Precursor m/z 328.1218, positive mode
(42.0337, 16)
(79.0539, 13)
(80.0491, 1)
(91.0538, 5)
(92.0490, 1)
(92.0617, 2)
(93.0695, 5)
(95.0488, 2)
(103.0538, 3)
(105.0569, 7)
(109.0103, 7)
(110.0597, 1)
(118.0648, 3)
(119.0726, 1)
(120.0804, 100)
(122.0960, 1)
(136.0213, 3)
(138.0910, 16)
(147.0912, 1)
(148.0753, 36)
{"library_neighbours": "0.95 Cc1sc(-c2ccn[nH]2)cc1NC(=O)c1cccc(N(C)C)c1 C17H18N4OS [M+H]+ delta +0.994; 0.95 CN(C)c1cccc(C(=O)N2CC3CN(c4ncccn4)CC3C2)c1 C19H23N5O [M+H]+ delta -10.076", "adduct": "[M+H]+", "formula": "C16H17N5OS", "fragments": "148.0753 C9H10NO+, 120.0804 C8H10N+, 42.0337 C2H4N+", "smiles": "O=C(NCc1cn(-c2ccsc2)nn1)c1cccc(N(C)C)c1", "instrument": "Orbitrap ID-X", "collision_energy": "60% (normalized)"}
